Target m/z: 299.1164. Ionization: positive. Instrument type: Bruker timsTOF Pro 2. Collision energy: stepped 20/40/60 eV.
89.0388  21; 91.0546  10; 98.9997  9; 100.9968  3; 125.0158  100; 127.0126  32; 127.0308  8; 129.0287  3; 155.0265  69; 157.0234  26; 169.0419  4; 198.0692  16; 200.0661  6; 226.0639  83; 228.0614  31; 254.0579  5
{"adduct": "[M+H]+", "formula": "C14H19ClN2O3", "diagnostic_ions": "125.0158 = chlorobenzyl", "groups": "amide, benzene ring, aryl chloride", "name": "2-[2-(4-chloro-2-methylphenoxy)acetamido]-N-ethylpropanamide", "smiles": "CCNC(=O)C(C)NC(=O)COc1ccc(Cl)cc1C"}
